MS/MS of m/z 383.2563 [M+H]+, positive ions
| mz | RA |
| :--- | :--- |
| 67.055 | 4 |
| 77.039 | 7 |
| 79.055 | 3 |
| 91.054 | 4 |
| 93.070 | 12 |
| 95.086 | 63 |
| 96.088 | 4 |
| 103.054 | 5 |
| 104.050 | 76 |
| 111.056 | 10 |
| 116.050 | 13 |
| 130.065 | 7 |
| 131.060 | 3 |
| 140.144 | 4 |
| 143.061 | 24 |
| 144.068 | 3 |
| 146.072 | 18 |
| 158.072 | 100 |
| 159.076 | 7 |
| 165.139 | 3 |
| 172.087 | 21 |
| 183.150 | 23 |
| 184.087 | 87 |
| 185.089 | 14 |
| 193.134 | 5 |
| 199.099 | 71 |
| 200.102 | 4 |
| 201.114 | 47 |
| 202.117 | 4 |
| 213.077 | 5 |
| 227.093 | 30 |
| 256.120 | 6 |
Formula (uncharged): C21H30N6O
Connectivity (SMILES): CN(C)CC1(CNC(=O)N2CCn3c(nnc3-c3ccccc3)C2)CCCC1
Which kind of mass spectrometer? Bruker timsTOF Pro 2
Collision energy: 60 eV
CCS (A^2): 191.5
